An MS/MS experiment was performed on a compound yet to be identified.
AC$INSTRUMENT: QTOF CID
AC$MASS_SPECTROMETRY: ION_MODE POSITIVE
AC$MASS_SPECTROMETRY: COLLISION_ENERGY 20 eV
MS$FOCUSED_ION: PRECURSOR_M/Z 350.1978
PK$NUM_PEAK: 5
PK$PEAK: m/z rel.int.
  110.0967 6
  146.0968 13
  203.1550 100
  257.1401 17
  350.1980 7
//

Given [M+H]+, one obtains M = 350.1978 - 1.0073 = 349.1905 Da.
10 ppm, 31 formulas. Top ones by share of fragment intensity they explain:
C12H25ClFN9 -0.1 ppm, 91%
C20H23N5O +0.8 ppm, 100%
C17H24FN5O2 -2.5 ppm, 100%
C17H27N5OS -8.9 ppm, 100%
C12H24FN7O4 +9.0 ppm, 91%
Candidate C20H23N5O preferred (+0.8 ppm, RDBE 12); candidates such as C17H24FN5O2 achieve the same coverage only with more heteroatom kinds.
Main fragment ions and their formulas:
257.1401 C14H17N4O+, loss of C6H7N
203.1550 C13H19N2+, loss of C7H5N3O
146.0968 C10H12N+, loss of C10H12N4O
110.0967 C7H12N+, loss of C13H12N4O
Verdict: N-phenyl-1-{1-[3-(pyridin-3-yl)-1,2,4-oxadiazol-5-yl]ethyl}piperidin-4-amine, formula C20H23N5O, SMILES c1ccccc1NC1CCN(C(C)c2nc(-c3cccnc3)no2)CC1.
